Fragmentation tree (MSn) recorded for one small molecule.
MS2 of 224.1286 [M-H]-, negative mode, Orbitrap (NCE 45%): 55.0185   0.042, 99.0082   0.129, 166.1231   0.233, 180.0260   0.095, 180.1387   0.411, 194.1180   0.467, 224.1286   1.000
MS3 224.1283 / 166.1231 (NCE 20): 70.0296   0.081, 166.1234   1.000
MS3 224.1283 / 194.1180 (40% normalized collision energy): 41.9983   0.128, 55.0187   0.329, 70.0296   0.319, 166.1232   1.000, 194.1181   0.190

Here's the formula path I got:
C12H18NO3-, minus C2H2O2 gives C10H16NO-
C12H18NO3-, minus CH2O gives C11H16NO2-
- Empirical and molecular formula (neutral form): C12H19NO3
- Structure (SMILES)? O=C(O)C1CC(=O)N(C2CCCCCC2)C1
